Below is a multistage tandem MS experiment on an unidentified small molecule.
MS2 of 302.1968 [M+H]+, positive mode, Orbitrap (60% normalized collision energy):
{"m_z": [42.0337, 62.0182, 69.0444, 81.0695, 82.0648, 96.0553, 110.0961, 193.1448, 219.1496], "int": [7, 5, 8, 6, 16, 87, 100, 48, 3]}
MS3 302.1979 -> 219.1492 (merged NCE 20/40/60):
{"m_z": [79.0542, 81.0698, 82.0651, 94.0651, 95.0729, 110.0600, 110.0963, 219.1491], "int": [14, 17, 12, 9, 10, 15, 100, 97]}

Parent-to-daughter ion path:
C16H24N5O+ -(C3H5N3)-> C13H19N2O+
Q: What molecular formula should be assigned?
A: C16H23N5O
Q: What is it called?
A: 3-methyl-2-({1-[(4-methyl-4H-1,2,4-triazol-3-yl)methyl]piperidin-4-yl}methoxy)pyridine
Q: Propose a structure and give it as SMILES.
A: C1CC(COc2ncccc2C)CCN1Cc1nncn1C
